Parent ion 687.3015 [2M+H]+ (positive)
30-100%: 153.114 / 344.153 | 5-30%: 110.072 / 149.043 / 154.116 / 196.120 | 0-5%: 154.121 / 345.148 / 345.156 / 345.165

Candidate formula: C17H21N5OS. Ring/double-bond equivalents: 10. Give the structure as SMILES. CN(Cc1nnc2n1CCC2)C(=O)NC1CCSc2ccccc21. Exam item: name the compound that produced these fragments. 1-(3,4-dihydro-2H-1-benzothiopyran-4-yl)-3-methyl-3-({5H,6H,7H-pyrrolo[2,1-c][1,2,4]triazol-3-yl}methyl)urea. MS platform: Bruker timsTOF Pro 2. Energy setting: 40 eV. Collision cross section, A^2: 250.3.
